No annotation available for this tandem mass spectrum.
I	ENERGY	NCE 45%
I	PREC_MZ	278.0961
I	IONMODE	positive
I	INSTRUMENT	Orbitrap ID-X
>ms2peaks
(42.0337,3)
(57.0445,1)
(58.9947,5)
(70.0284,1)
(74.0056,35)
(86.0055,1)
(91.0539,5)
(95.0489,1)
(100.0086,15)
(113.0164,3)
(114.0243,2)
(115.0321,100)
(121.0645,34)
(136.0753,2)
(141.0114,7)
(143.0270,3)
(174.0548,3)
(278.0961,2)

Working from [M+H]+: M = 278.0961 - 1.0073 = 277.0888 Da.
There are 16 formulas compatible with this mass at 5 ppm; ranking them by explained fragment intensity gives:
C13H15N3O2S +1.2 ppm, 100%
C10H16FN3O3S -2.9 ppm, 98%
C8H16ClN7S +4.3 ppm, 84%
C11H17FNO4P +3.3 ppm, 79%
Rather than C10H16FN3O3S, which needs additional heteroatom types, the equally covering C13H15N3O2S is selected (+1.2 ppm, RDBE 8).
Fragment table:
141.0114 C5H5N2OS+, loss of C8H11NO
121.0645 C8H9O+, loss of C5H7N3OS
115.0321 C4H7N2S+, loss of C9H9NO2
100.0086 C3H4N2S+, loss of C10H12NO2
91.0539 C7H7+, loss of C6H9N3O2S; benzyl/tropylium
Solution: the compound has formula C13H15N3O2S and SMILES N(Cc1cccc(OC)c1)C(=O)c1cnc(NC)s1.
